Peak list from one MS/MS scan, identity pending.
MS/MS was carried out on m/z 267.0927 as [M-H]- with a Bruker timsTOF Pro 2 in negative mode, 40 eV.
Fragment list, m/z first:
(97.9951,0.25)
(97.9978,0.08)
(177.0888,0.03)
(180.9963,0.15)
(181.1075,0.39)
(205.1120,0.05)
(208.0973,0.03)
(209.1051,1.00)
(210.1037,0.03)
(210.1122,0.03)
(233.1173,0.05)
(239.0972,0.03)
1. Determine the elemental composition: C11H16N4O2S
2. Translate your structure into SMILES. CCN1CCCN(C(=O)Nc2nccs2)CC1=O
